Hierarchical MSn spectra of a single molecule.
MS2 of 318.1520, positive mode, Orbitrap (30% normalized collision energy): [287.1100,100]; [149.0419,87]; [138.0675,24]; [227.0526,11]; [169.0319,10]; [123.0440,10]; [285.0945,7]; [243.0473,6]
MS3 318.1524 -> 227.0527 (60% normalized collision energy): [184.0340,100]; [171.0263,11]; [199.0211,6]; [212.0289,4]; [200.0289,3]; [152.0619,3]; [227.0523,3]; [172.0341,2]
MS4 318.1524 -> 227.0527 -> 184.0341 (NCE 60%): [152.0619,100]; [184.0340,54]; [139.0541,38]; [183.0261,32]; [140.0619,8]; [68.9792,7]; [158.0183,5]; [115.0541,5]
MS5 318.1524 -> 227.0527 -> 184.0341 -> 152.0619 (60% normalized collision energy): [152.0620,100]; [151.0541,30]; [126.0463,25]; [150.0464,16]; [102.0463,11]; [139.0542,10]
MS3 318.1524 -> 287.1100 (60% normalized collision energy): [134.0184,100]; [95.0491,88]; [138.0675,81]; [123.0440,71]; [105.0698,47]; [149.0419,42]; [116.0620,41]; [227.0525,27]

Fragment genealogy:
C18H24NO2S+ -(C4H13NO)-> C14H11OS+ -(C2H3O)-> C12H8S+ -(S)-> C12H8+
C18H24NO2S+ -(CH5N)-> C17H19O2S+
- By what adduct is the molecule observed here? [M+H]+
- What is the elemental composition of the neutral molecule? C18H23NO2S
- Structure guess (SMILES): CNC(C)Cc1ccccc1Sc1ccc(OC)c(OC)c1
